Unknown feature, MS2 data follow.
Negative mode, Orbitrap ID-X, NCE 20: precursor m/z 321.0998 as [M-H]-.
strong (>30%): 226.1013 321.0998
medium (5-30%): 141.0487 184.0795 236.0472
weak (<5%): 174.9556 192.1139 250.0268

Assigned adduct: [M-H]-. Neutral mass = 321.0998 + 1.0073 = 322.1071 Da.
Tolerance 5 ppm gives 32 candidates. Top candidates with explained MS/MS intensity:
C11H19ClF4N2O2 -0.1 ppm, 86%
C10H19F4N2O3P +0.4 ppm, 84%
C12H17F3N4OS -1.4 ppm, 97%
C7H20F2N6O2S2 +4.2 ppm, 80%
Going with C12H17F3N4OS here - most fragments fit it, -1.4 ppm off, RDBE 5.
Product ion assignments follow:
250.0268 C8H7F3N3OS-, loss of C4H9N
236.0472 C8H9F3N3S-, loss of C4H7NO
Interpreted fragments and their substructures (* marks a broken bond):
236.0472 *C1CCCN(c2nc(C(F)(F)F)ns2)C1
Identified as CCCNC(=O)C1CCCN(c2nc(C(F)(F)F)ns2)C1 (molecular formula C12H17F3N4OS).
